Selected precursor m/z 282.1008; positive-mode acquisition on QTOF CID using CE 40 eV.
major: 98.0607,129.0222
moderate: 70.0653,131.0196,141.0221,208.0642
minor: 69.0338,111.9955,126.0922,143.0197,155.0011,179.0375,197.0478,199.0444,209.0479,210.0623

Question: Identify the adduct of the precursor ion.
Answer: [M+H]+
Question: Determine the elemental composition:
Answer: C13H16ClN3O2
Question: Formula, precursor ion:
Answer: C13H17ClN3O2+
Question: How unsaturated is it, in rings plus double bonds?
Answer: 7
Question: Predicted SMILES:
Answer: CCC(=O)N1CCC(C(=O)Nc2cc(Cl)ccn2)C1
Question: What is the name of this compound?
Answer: N-(4-chloropyridin-2-yl)-1-propanoylpyrrolidine-3-carboxamide
